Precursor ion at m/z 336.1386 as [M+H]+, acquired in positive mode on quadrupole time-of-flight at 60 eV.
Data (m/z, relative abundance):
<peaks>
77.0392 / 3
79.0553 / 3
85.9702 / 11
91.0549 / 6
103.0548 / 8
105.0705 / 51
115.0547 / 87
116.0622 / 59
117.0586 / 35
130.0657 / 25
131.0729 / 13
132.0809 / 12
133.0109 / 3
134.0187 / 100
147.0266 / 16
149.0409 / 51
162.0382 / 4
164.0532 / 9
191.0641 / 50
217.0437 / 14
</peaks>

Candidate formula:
C16H21N3O3S
Identify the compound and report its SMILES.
COCCC(CO)NC(=O)Nc1ncc(-c2ccccc2C)s1
